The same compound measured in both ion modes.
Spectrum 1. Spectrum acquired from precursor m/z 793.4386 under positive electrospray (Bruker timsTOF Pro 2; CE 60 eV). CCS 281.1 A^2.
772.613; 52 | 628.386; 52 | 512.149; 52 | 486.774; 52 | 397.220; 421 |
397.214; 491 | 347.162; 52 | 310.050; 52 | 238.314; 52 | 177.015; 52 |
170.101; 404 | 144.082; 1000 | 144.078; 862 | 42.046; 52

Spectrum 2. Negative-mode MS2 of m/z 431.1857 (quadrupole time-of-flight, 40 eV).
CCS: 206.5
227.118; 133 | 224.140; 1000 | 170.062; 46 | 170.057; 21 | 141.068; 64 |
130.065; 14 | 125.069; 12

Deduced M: 396.2157 from 793.4386 as [2M+H]+; 396.2163 from 431.1857 as [M+Cl]-.
Question: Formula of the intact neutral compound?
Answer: C22H28N4O3
Question: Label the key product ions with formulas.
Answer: from the [M+Cl]- precursor, 227.118 C14H15N2O-, 224.140 C11H18N3O2-, 170.062 C11H8NO-, 141.068 C6H9N2O2-
Question: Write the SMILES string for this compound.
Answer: Cc1cn(CC(=O)N(CCNC(=O)C2CCC(=O)N2C)C2CC2)c2ccccc12
Question: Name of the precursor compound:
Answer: N-cyclopropyl-2-(3-methyl-1H-indol-1-yl)-N-(2-{[(2S)-1-methyl-5-oxopyrrolidin-2-yl]formamido}ethyl)acetamide
